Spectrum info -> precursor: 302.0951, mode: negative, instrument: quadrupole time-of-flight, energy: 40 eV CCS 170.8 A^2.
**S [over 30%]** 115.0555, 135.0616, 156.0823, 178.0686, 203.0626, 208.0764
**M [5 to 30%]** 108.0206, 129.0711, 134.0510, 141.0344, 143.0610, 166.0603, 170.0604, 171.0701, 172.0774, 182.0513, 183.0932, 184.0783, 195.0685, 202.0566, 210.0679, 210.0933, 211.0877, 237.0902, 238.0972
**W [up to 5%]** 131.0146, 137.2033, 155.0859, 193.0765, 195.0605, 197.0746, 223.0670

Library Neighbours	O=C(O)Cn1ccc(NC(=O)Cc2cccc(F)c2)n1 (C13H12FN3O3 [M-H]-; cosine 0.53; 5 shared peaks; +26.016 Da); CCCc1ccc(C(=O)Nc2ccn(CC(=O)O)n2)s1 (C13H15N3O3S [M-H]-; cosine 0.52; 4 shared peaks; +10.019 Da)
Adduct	[M-H]-
Candidate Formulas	C15H14FN3O3 (+1.5 ppm), C9H20Cl2FN5O (-1.7 ppm), C12H15F2N3O4 (-2.3 ppm), C10H23ClNO5P (+7.1 ppm); 47 CHNOPSFCl formulas within 10 ppm
Formula	C15H14FN3O3
Fragments	238.0972 C14H12N3O-, 178.0686 C10H9FNO-, 135.0616 C9H8F-, 115.0555 C9H7-, 108.0206 C4H2N3O-
Smiles	C(C(=O)O)n1ccc(NC(=O)C2(c3cccc(F)c3)CC2)n1
